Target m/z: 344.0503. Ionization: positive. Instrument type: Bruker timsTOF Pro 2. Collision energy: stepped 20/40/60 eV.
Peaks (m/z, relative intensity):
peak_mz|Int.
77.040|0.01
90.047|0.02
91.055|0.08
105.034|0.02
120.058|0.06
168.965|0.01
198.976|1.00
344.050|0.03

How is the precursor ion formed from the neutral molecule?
[M+H]+
Peak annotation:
198.976 C8H8BrO+, 120.058 C8H8O+, 91.055 C7H7+
Diagnostic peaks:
91.055 = benzyl/tropylium
Formula:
C14H18BrNO4
Annotated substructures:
ester; alcohol; methoxy; tertiary amine; benzene ring; pyrrolidine; aryl bromide
Annotation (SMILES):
O=C(OC)C1CC(O)CN1Cc1ccc(OC)cc1Br
